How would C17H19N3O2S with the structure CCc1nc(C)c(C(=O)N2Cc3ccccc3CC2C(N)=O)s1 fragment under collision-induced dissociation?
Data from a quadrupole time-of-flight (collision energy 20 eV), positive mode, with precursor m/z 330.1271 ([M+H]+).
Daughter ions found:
|| n || mz || relative abundance || Annotation ||
|| 1 || 132.0809 || 2 || C9H10N+ ||
|| 2 || 154.0323 || 98 || C7H8NOS+ ||
|| 3 || 285.1056 || 27 || C16H17N2OS+ ||
|| 4 || 313.1008 || 7 || C17H17N2O2S+ ||
|| 5 || 330.1274 || 100 || C17H20N3O2S+ ||
